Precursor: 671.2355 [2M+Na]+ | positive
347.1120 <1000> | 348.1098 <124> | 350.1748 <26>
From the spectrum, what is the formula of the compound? C17H16N4O3
Instrument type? Bruker timsTOF Pro 2
Energy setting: 40 eV
CCS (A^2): 250.3
